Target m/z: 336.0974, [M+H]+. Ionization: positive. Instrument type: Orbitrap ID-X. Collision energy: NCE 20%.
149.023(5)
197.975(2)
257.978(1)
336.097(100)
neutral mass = 335.0906
formula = C18H13N3O4
smiles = c12cc(-c3noc(-c4ccc5c(c4)OCO5)n3)ccc1oc(CC)n2
name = 5-[5-(2H-1,3-BENZODIOXOL-5-YL)-1,2,4-OXADIAZOL-3-YL]-2-ETHYL-1,3-BENZOXAZOLE
